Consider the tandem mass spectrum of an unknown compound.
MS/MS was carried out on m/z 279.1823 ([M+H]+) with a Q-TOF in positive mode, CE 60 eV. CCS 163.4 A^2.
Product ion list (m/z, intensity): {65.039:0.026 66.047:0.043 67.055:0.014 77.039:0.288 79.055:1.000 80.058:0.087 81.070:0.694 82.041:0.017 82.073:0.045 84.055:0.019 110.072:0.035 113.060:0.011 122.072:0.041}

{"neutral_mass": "278.1743", "fragments": "122.072 C6H8N3+; 110.072 C5H8N3+; 81.070 C6H9+; 79.055 C6H7+; 77.039 C6H5+; 66.047 C5H6+", "formula": "C14H22N4O2", "smiles": "COCCC1(C(=O)NCc2nncn2C2CC2)CCC1"}
